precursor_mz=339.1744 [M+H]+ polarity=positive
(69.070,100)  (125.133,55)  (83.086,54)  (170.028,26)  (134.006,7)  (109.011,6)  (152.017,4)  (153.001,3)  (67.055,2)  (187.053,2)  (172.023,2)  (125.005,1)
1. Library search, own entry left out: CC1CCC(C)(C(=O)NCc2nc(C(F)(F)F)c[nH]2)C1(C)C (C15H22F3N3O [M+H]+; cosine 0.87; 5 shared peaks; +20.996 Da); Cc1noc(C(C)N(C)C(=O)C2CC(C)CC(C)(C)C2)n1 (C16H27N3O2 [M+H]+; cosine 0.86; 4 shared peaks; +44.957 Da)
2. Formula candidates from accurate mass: C10H26N8OS2 (+0.1 ppm), C17H26N2O3S (+2.1 ppm), C20H22F4 (+4.0 ppm), C16H25F3O4 (-10.0 ppm); 44 CHNOPSFCl formulas within 10 ppm
3. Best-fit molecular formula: C17H26N2O3S
4. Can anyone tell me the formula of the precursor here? C17H27N2O3S+
5. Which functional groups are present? amide, sulfonamide, benzene ring
6. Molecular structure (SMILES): CC1CCC(C)(C(=O)NCc2ccccc2S(N)(=O)=O)C1(C)C
7. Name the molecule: (1R,3S)-1,2,2,3-tetramethyl-N-[(2-sulfamoylphenyl)methyl]cyclopentane-1-carboxamide
8. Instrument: Bruker timsTOF Pro 2
9. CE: 40 eV
10. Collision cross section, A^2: 176.8
